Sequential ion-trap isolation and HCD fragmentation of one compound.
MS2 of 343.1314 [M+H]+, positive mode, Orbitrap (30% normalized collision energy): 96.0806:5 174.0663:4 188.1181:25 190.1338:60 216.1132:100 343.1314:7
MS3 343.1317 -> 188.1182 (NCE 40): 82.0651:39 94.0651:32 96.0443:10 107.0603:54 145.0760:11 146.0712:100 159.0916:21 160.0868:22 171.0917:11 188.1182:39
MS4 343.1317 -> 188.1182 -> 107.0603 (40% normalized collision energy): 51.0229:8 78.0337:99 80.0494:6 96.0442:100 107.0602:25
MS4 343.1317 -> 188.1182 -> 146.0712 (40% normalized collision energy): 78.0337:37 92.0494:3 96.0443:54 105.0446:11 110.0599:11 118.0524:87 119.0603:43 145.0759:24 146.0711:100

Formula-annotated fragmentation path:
C18H20ClN4O+ -(C7H6ClNO)-> C11H14N3+ -(C5H7N)-> C6H7N2+
C18H20ClN4O+ -(C7H6ClNO)-> C11H14N3+ -(C3H6)-> C8H8N3+
Formula	C18H19ClN4O
Smiles	O=C(Nc1ccccc1Cl)N1CCC2CN(c3ccccn3)CC21
